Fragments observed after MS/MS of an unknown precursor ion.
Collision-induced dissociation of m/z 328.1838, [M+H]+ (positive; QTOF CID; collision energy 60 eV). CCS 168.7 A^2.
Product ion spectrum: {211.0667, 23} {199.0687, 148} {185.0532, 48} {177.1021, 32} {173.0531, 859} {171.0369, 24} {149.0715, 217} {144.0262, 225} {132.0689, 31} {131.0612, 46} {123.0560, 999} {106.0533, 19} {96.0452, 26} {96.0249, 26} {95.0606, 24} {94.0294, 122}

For [M+H]+ the neutral molecule weighs 328.1838 - 1.0073 = 327.1765.
Elemental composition C16H23F2N3O2 (+2.1 ppm, RDBE 6), picked from 28 formulas within 10 ppm.
How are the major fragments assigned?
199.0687 C9H9F2N2O+, loss of C7H15NO
185.0532 C8H7F2N2O+, loss of C8H17NO
177.1021 C10H13N2O+, loss of C6H11F2NO
173.0531 C7H7F2N2O+, loss of C9H17NO
149.0715 C8H9N2O+, loss of C8H15F2NO
144.0262 C6H4F2NO+, loss of C10H20N2O
Annotation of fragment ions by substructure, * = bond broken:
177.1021 *Oc1ccc(N2CCC(*)CC2)nc1
144.0262 *c1ccc(OC(F)F)cn1
Identified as 4-{1-[5-(difluoromethoxy)pyridin-2-yl]piperidin-4-yl}-2-methylmorpholine (C16H23F2N3O2); SMILES: O1CCN(C2CCN(c3ccc(OC(F)F)cn3)CC2)CC1C
